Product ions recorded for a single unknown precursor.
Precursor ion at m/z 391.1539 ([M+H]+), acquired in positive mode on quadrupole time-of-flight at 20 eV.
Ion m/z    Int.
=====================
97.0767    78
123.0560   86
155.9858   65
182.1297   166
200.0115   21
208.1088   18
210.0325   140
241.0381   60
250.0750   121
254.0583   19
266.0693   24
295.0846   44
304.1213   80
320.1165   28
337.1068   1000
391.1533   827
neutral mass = 390.1459
precursor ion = C19H24ClN4O3+
formula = C19H23ClN4O3
rdbe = 10
smiles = CCn1cc(C2CN(C(=O)c3cnc(OCC4CC4)c(Cl)c3)CCO2)cn1
